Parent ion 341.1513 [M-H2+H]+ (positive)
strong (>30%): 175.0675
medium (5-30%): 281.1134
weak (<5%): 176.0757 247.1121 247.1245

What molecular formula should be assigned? C17H19FN6O
Molecular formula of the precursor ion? C17H18FN6O+
Write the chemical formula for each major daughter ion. 175.0675 C10H8FN2+
Substructures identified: methoxy, tertiary amine, benzene ring, pyrrolidine, pyrazole, aryl fluoride
What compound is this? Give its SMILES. COC1CN(Cc2cnn(-c3ccc(F)cc3)c2)CC1c1c[nH]nn1
MS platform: Bruker timsTOF Pro 2
Energy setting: 20 eV
Collision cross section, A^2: 184.3
